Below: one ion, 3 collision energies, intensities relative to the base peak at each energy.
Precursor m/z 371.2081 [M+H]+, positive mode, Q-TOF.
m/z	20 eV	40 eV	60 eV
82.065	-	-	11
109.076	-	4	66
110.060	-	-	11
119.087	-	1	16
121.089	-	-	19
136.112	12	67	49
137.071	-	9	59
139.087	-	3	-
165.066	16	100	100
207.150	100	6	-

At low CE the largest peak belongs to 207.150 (C12H19N2O+); by high CE, 165.066 (C8H9N2O2+) is largest.
Question: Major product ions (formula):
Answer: 207.150 C12H19N2O+, 165.066 C8H9N2O2+, 137.071 C7H9N2O+, 136.112 C9H14N+, 121.089 C8H11N+, 119.087 C9H11+, 110.060 C6H8NO+, 109.076 C6H9N2+
Question: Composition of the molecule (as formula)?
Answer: C20H26N4O3
Question: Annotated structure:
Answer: Cc1cc(C)c(NC(=O)CN(C)C(=O)Nc2c(C)ccn(C)c2=O)c(C)c1
